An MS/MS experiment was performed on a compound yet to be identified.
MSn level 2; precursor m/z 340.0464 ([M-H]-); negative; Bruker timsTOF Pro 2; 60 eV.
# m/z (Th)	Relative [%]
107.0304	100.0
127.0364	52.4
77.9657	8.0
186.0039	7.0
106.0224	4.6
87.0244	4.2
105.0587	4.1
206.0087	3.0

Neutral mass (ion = [M-H]-): 340.0464 + 1.0073 = 341.0537 Da.
Accurate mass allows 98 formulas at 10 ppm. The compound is C15H13F2NO4S (+1.0 ppm, 9 rings plus double bonds).
MS2 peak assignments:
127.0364 C7H5F2-, loss of C8H7NO4S
107.0304 C7H4F-, loss of C8H8FNO4S
106.0224 C7H3F-, loss of C8H9FNO4S
87.0244 C7H3-, loss of C8H9F2NO4S
77.9657 NO2S-, loss of C15H12F2O2
Observed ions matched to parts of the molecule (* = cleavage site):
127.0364 *c1cc(C)c(F)cc1F
87.0244 *c1cccc(*)c1C
77.9657 *NS(*)(=O)=O
Match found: C15H13F2NO4S / OC(=O)c1cccc(NS(=O)(=O)c2cc(C)c(F)cc2F)c1C
